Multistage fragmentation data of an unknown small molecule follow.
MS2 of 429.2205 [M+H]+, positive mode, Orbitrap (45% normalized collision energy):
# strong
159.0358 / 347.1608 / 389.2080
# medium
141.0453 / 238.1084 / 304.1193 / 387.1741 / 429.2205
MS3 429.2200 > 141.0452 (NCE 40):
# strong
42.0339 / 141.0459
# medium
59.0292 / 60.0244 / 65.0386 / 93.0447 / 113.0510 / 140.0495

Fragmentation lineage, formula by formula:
C22H27F2N6O+ -(C13H22F2N4O)-> C9H5N2+
Question: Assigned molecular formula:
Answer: C22H26F2N6O
Question: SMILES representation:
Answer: CC(C)n1c(N2CC3CN(C(=O)c4cn(C)nc4C(F)F)CC3C2)nc2ccccc21
